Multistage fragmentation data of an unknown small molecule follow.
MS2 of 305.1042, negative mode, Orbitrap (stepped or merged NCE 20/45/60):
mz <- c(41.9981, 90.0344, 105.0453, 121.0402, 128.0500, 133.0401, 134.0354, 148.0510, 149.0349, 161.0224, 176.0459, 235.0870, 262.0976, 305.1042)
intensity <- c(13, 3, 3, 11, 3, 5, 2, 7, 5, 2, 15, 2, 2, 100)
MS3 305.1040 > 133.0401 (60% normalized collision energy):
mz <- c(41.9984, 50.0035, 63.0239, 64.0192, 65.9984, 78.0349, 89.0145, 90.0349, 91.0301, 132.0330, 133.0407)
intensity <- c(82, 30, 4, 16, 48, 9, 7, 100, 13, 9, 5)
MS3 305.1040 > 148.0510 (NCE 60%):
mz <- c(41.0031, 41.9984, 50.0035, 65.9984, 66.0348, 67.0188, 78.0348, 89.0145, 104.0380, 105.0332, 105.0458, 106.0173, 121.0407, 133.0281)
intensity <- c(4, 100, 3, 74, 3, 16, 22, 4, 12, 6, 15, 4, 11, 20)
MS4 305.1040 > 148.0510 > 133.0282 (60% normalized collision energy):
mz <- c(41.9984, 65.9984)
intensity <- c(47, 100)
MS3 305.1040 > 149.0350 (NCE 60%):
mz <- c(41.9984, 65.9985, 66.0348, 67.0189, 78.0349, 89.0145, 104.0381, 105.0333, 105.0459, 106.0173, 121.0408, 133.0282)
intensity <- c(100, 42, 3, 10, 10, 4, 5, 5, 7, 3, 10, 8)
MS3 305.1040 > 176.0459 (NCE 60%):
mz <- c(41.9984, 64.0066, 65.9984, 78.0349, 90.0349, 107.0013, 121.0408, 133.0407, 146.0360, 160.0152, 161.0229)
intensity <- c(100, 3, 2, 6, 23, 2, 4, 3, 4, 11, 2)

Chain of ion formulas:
C17H13N4O2- -(C10H8N2O)-> C7H5N2O-
C17H13N4O2- -(C10H7NO)-> C7H6N3O- -(CH3)-> C6H3N3O-
C17H13N4O2- -(C10H8N2)-> C7H5N2O2-
C17H13N4O2- -(C9H7N)-> C8H6N3O2-
Question: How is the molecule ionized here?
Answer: [M-H]-
Question: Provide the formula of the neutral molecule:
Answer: C17H14N4O2
Question: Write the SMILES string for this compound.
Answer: O=C(c1cncc2ccccc12)N1CCc2c(nc[nH]c2=O)C1
